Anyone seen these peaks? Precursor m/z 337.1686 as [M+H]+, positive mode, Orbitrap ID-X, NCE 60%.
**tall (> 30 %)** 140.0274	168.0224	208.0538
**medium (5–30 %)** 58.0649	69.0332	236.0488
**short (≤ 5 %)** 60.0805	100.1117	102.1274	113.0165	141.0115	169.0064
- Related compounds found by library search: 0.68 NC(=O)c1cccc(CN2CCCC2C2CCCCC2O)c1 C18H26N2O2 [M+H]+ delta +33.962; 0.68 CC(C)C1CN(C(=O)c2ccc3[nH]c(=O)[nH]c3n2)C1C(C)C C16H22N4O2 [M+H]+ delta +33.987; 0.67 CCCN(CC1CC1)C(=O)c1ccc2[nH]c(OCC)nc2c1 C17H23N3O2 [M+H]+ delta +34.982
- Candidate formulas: C16H24N4O2S (-2.0 ppm), C16H30ClO3P (-2.3 ppm), C14H18F2N8 (-2.8 ppm); 19 CHNOPSFCl formulas within 5 ppm
- Formula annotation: C16H24N4O2S
- Which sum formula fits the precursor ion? C16H25N4O2S+
- Peak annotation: 236.0488 C10H10N3O2S+; 208.0538 C9H10N3OS+; 168.0224 C6H6N3OS+; 140.0274 C5H6N3S+; 69.0332 C4H5O+; 58.0649 C3H8N+
- How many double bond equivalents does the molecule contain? 7
- Suggested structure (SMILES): CC(C)N(C(=O)CSc1ccc(NC(=O)C2CC2)nn1)C(C)C
